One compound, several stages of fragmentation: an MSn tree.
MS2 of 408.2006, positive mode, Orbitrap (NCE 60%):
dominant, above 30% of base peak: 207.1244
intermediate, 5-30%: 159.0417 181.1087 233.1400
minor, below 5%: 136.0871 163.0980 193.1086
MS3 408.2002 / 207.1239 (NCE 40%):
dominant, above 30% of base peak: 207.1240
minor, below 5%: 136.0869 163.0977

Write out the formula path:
C20H25F3N5O+, minus C10H10F3N gives C10H15N4O+
- By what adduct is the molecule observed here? [M+H]+
- Which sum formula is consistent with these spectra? C20H24F3N5O
- Which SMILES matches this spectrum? FC(F)(F)c1cccc(CN2CCN(c3nccc(N4CCOCC4)n3)CC2)c1
